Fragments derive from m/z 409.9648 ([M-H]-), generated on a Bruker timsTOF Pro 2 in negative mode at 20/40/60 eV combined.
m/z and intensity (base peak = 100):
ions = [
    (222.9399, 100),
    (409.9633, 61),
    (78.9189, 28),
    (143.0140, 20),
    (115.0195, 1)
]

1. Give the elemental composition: C17H9BrF3NO3
2. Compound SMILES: c1(NC(=O)c2cc(=O)c3ccc(Br)cc3o2)ccccc1C(F)(F)F
